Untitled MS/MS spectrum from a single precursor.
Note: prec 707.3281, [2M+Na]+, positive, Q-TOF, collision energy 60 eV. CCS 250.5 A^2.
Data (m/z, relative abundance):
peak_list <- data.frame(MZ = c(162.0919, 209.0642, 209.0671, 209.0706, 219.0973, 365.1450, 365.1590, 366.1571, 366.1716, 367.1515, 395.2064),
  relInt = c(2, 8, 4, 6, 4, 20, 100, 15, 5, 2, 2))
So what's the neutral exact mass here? 342.1692. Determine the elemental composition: C18H22N4O3. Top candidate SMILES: CC1CN(C)CC(c2nc(-c3cccc(N4CCCC4=O)c3)no2)O1. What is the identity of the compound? 1-(3-{5-[(2R,6R)-4,6-dimethylmorpholin-2-yl]-1,2,4-oxadiazol-3-yl}phenyl)pyrrolidin-2-one.
